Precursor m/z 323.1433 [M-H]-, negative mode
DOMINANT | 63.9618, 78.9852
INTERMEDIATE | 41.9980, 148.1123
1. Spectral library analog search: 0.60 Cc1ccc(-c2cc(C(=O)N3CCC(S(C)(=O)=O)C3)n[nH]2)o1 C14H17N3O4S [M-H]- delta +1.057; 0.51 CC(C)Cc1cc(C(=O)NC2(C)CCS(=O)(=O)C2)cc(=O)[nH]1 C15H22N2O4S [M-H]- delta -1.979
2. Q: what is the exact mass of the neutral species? 324.1508
3. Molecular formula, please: C16H24N2O3S
4. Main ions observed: 78.9852 CH3O2S-; 63.9618 O2S-; 41.9980 CNO-
5. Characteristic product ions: 41.9980 = cyanate
6. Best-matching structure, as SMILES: CC(C)(C)c1ccc(NC(=O)N2CCC(S(C)(=O)=O)C2)cc1
7. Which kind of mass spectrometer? Orbitrap ID-X
8. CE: 60% (normalized)
